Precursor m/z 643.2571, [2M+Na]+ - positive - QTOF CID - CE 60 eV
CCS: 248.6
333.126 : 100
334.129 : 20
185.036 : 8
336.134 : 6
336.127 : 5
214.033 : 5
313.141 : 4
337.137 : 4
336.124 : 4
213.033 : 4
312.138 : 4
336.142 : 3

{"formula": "C15H22N2O3S", "smiles": "Cc1occc1CNC(=O)C1CSCN1C(=O)C(C)(C)C"}
